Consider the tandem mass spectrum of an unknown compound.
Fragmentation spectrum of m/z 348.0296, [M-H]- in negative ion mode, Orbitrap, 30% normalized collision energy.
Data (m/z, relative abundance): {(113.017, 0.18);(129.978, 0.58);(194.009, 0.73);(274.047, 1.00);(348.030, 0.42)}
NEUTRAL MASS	349.0377
PRECURSOR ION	C15H14N3OS3-
FRAGMENTS	194.009 C9H8NS2-, 129.978 C4H4NS2-
FORMULA	C15H15N3OS3
SMILES	Cc1csc(SCC(=O)Nc2sc3c(c2C#N)CCCC3)n1
